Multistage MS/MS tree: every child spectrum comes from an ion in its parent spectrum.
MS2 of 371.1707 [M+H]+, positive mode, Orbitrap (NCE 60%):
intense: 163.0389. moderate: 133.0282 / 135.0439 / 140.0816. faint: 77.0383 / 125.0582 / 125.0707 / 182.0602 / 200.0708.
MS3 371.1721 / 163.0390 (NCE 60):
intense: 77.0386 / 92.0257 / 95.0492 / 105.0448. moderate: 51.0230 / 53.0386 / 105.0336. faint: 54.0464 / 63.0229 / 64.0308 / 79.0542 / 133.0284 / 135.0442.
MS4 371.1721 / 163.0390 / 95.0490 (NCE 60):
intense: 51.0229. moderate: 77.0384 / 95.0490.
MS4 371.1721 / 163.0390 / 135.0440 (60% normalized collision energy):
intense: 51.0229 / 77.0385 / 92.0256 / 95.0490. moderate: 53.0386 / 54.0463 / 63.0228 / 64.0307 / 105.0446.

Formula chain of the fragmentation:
C19H23N4O4+, minus C10H16N4O gives C9H7O3+, minus C3O2 gives C6H7O+
C19H23N4O4+, minus C10H16N4O gives C9H7O3+, minus CO gives C8H7O2+
Formula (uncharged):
C19H22N4O4
Tentative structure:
COC(=O)c1ccccc1C(=O)N1CCC(Oc2ccc(N(C)C)nn2)C1
